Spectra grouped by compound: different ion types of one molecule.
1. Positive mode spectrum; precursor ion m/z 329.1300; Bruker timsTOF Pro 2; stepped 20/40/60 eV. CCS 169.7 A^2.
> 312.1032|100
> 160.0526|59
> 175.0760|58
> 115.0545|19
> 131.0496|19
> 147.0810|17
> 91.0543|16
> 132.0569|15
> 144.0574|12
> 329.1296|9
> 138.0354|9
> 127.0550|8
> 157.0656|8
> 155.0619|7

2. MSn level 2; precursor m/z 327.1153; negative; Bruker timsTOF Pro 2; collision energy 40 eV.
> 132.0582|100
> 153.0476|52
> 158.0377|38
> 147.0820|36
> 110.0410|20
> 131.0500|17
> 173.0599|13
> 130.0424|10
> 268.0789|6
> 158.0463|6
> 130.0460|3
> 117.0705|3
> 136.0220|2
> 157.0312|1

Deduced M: 328.1227 from 329.1300 as [M+H]+, 328.1226 from 327.1153 as [M-H]-.
{"formula": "C18H17FN2O3", "fragments": "from the [M-H]- precursor, 158.0377 C10H6O2-, 153.0476 C7H6FN2O-, 147.0820 C10H11O-, 132.0582 C9H8O-, 110.0410 C6H5FN-", "smiles": "COc1cccc(C2CC2C(=O)Nc2ccc(F)c(C(N)=O)c2)c1"}
